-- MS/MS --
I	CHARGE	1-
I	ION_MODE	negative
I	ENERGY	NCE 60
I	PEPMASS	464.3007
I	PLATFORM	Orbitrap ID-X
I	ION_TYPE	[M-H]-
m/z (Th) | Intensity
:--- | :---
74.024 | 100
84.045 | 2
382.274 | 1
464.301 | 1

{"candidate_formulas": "C20H44FN7S2 (-0.8 ppm), C26H43NO6 (-2.3 ppm), C30H43NOS (+3.1 ppm); 21 CHNOPSFCl formulas within 5 ppm", "formula": "C26H43NO6", "precursor_ion": "C26H42NO6-", "rdbe": "6", "class": "Lipids and lipid-like molecules > Steroids and steroid derivatives", "smiles": "CC(CCC(=O)NCC(=O)O)C1CCC2C3C(O)C(O)C4CC(O)CCC4(C)C3CCC12C", "name": "Gly-beta-MCA"}
